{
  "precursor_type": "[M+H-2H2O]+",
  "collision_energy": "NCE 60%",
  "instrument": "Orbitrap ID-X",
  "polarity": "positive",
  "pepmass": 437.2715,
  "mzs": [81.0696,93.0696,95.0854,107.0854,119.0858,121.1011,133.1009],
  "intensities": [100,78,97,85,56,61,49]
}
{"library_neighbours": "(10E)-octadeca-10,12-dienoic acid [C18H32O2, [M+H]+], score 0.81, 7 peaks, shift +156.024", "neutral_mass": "472.2859", "candidate_formulas": "C25H44O6S (-1.1 ppm), C18H44N6O4S2 (-2.5 ppm), C29H36N4O2 (+3.2 ppm); 54 CHNOPSFCl formulas within 5 ppm", "formula": "C25H44O6S", "precursor_ion": "C25H41O4S+", "fragments": "107.0854 C8H11+, 95.0854 C7H11+, 81.0696 C6H9+", "smiles": "CCC1C(O)C2C3CCC(C(C)CCOS(=O)(=O)O)C3(C)CCC2C2(C)CCC(O)CC12"}
